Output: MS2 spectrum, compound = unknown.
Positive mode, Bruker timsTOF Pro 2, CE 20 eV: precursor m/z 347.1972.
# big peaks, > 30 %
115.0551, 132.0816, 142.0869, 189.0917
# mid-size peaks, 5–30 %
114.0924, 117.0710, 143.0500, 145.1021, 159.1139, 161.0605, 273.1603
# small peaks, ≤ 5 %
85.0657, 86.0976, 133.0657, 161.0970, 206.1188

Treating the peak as [M+H]+ leaves a neutral of 347.1972 - 1.0073 = 346.1899 Da.
Formula: C19H26N2O4, +1.9 ppm, RDBE 8 (one of 38 candidates at 10 ppm).
Formulas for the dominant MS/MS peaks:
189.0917 C12H13O2+, loss of C7H14N2O2
161.0605 C10H9O2+, loss of C9H18N2O2
159.1139 C7H15N2O2+, loss of C12H12O2
143.0500 C10H7O+, loss of C9H20N2O3
142.0869 C7H12NO2+, loss of C12H15NO2
132.0816 C9H10N+, loss of C10H17NO4
115.0551 C9H7+, loss of C10H20N2O4
Bond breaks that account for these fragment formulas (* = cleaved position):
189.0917 *C1(C(=O)OCC)CCc2ccccc21
161.0605 *OC(=O)C1(*)CCc2ccccc21
159.1139 *NC(=O)CNC(=O)C(C)CC
143.0500 *C(=O)C1(*)CCc2ccccc21
The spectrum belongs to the C19H26N2O4 compound CCOC(=O)C1(NC(=O)CNC(=O)C(C)CC)CCc2ccccc21.
